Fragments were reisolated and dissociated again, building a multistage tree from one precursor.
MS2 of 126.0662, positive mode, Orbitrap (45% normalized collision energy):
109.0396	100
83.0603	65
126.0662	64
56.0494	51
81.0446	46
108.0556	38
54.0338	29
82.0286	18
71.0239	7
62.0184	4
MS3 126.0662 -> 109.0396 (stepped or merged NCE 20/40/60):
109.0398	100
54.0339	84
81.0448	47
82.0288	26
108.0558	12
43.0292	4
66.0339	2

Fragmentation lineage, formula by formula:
C5H8N3O+ -(H3N)-> C5H5N2O+
Ion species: [M+H]+
Which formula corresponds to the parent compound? C5H7N3O
Which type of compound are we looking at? Diazines / Pyrimidines and pyrimidine derivatives
What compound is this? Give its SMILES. Cc1cnc(=O)[nH]c1N
Substance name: 5-Methylcytosine
Biological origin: Luffa aegyptiaca, Luffa acutangula, Coccinia grandis, Caenorhabditis elegans and others
